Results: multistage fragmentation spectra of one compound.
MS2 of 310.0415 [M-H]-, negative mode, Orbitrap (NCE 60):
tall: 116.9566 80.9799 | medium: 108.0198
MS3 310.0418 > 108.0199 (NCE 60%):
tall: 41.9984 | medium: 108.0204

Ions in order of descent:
C13H13ClN3O2S- -(C9H11ClOS)-> C4H2N3O-
Write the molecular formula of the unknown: C13H14ClN3O2S. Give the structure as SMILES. O=C(Nc1cnn(CC2CCCO2)c1)c1ccc(Cl)s1.
